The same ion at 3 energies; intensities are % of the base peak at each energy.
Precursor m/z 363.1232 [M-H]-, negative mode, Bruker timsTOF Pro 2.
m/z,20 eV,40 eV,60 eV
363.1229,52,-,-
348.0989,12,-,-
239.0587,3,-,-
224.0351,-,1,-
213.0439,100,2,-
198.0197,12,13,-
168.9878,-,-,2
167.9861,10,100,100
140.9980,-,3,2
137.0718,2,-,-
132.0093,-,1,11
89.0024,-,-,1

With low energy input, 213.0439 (C9H10ClN2O2-) is the prominent product ion; with high energy input, 167.9861 (C7H3ClNO2-) is.
fragments: 348.0989 C16H17ClN4O3-, 213.0439 C9H10ClN2O2-, 167.9861 C7H3ClNO2-, 132.0093 C7H2NO2-
formula: C17H21ClN4O3
smiles: COc1ccc(NC(=O)CN2CCCC(c3nc(C)no3)C2)cc1Cl
